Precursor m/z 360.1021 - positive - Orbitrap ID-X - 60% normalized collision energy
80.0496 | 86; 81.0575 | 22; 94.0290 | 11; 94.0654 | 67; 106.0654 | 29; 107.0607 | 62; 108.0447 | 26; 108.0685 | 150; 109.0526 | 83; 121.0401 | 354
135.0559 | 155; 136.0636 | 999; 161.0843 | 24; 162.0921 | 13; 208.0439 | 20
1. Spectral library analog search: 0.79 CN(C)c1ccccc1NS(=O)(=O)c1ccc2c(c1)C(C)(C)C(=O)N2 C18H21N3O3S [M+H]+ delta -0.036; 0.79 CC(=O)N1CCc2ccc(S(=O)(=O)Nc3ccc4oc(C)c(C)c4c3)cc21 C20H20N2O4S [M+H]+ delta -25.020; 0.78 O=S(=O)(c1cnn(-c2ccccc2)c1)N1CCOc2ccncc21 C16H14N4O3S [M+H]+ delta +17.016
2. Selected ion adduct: [M+H]+
3. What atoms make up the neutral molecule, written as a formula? C17H17N3O4S
4. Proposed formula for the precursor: C17H18N3O4S+
5. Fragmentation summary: 136.0636 C7H8N2O+, 135.0559 C7H7N2O+, 121.0401 C6H5N2O+
6. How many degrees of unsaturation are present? 11
7. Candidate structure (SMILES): O=S(=O)(Nc1cnc2c(c1)CCO2)c1ccc(N2CCCC2=O)cc1
